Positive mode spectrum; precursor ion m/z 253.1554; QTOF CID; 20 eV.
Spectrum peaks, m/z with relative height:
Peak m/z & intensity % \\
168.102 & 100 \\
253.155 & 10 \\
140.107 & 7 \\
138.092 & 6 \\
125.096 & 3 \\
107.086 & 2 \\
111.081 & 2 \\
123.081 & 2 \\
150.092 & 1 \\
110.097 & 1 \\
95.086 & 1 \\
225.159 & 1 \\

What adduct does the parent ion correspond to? [M+H]+
Which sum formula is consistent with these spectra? C13H20N2O3
Compound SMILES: C1(NC(=O)C(=O)N2CC(C)(C)C3COCC32)CC1
